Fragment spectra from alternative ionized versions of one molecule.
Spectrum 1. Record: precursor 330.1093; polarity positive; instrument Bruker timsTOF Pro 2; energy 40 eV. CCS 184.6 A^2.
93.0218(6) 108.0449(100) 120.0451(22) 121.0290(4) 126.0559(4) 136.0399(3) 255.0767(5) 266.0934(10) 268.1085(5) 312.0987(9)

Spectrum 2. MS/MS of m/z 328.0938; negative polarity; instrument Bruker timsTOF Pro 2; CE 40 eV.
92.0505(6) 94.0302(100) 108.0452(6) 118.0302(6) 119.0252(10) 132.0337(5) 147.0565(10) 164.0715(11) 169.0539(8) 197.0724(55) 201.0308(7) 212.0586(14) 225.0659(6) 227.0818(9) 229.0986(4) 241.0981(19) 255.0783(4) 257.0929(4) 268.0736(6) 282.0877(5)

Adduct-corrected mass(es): 329.1020 from 330.1093 as [M+H]+, 329.1011 from 328.0938 as [M-H]-.
formula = C16H15N3O5
fragments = from the [M-H]- precursor, 197.0724 C12H9N2O-, 164.0715 C9H10NO2-, 147.0565 C8H7N2O-, 119.0252 C6H3N2O-, 94.0302 C5H4NO-
smiles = c1c(OC)ccnc1C(=O)Nc1ccc(C(=O)NCC(=O)O)cc1
name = 2-{[4-(4-methoxypyridine-2-amido)phenyl]formamido}acetic acid
